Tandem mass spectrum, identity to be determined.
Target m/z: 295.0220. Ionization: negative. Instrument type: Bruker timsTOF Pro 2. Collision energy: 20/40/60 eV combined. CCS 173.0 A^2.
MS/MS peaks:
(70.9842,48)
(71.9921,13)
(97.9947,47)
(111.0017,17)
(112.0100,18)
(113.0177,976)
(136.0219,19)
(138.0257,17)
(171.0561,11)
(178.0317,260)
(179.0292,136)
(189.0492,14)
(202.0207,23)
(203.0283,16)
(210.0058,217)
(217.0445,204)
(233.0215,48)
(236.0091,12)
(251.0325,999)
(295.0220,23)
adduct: [M-H]-
precursor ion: C12H11N2O3S2-
formula: C12H12N2O3S2
rdbe: 8
groups: carboxylic acid; amide; thiophene; thiazole
smiles: Cc1cc(C(=O)NCc2nc(C(=O)O)cs2)c(C)s1
name: 2-{[(2,5-dimethylthiophen-3-yl)formamido]methyl}-1,3-thiazole-4-carboxylic acid
